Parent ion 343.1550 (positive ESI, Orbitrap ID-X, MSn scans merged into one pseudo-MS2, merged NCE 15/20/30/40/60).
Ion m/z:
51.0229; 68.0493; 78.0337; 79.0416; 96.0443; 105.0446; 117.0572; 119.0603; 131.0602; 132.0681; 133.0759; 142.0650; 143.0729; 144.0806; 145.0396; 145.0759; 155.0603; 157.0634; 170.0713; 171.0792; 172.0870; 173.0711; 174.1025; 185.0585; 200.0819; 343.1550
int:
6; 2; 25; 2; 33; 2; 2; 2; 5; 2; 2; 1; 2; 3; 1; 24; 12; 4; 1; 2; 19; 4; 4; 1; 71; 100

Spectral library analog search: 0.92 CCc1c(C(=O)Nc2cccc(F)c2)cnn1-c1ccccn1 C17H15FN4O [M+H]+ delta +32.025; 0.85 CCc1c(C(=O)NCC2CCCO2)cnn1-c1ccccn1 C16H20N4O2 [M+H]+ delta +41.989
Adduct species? [M+H]+
Formula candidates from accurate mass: C13H28ClN2O4P (+0.6 ppm), C21H18N4O (-1.0 ppm), C18H27FOS2 (-3.0 ppm); 28 CHNOPSFCl formulas within 5 ppm
Give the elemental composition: C21H18N4O
Can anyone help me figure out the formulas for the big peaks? 200.0819 C11H10N3O+, 172.0870 C10H10N3+, 157.0634 C9H7N3+, 155.0603 C10H7N2+, 78.0337 C5H4N+
Identify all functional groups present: amide; benzene ring; pyridine; pyrazole
Proposed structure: CCc1c(C(=O)Nc2cccc3ccccc23)cnn1-c1ccccn1
